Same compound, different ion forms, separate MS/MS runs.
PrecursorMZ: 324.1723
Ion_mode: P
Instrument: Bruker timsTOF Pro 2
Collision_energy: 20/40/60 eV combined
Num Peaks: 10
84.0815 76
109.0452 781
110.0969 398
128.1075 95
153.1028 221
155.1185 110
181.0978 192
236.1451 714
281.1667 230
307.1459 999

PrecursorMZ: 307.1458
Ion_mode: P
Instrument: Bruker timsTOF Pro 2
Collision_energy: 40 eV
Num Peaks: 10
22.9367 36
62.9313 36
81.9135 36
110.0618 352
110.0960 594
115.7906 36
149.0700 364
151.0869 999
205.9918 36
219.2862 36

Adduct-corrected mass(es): 323.1650 from 324.1723 as [M+H]+; 323.1651 from 307.1458 as [M+H-NH3]+.
Q: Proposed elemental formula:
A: C16H22FN3O3
Q: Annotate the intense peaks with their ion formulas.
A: from the [M+H]+ precursor, 307.1459 C16H20FN2O3+, 281.1667 C15H22FN2O2+, 236.1451 C14H19FNO+, 110.0969 C7H12N+, 109.0452 C7H6F+
Q: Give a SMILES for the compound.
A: CC(C(=O)NC(N)=O)N1CCCC(OCc2ccccc2F)C1
